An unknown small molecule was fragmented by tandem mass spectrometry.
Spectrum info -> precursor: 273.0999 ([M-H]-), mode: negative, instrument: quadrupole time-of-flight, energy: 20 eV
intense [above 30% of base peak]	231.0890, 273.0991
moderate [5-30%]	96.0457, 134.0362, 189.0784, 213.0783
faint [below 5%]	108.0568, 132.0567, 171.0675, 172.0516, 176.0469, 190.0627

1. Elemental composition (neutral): C13H14N4O3
2. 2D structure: CC(=O)Nc1cccnc1NC(=O)c1c(C)noc1C
